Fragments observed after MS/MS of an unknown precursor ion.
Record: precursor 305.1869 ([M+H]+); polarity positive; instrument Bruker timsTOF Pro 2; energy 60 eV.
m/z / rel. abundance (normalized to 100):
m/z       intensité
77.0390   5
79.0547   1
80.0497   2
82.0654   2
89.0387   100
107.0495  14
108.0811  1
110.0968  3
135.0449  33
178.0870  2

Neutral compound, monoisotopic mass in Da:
304.1787
Precursor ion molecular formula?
C17H25N2O3+
What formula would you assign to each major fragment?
135.0449 C8H7O2+; 110.0968 C7H12N+; 107.0495 C7H7O+; 89.0387 C7H5+; 77.0390 C6H5+
The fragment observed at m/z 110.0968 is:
C7H12N+
Name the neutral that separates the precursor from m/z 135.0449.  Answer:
C9H18N2O
Anything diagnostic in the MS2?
77.0390 = phenyl
Q: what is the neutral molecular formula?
C17H24N2O3
Count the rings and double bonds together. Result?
7
Functional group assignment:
amide, alcohol, tertiary amine, benzene ring, piperidine, morpholine
Assigned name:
{3-[(4aS,8aR)-6-ethyl-octahydro-2H-pyrido[4,3-b][1,4]oxazine-4-carbonyl]phenyl}methanol
Candidate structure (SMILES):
CCN1CCC2OCCN(C(=O)c3cccc(CO)c3)C2C1
